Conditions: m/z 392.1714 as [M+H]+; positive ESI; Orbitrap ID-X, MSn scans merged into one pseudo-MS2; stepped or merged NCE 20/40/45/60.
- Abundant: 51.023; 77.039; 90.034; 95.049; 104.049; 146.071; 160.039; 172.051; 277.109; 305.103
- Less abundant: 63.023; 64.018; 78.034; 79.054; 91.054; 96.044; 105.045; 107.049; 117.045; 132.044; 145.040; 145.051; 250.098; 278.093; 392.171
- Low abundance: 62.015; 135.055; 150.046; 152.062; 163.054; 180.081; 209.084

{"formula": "C21H21N5O3", "smiles": "c1(-n2cnnc2)ccc(C(=O)Nc2cccc(C(=O)N3CCOCC3)c2C)cc1"}
